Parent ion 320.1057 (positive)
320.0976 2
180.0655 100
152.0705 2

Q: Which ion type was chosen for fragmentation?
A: [M+H]+
Q: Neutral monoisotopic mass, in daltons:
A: 319.0991
Q: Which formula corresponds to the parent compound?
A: C15H17N3O3S
Q: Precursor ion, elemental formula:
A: C15H18N3O3S+
Q: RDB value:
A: 9
Q: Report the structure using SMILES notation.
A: COc1cn(CC(=O)Nc2nc3c(s2)CCC3)c(C)cc1=O
Q: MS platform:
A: Orbitrap ID-X
Q: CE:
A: NCE 20%
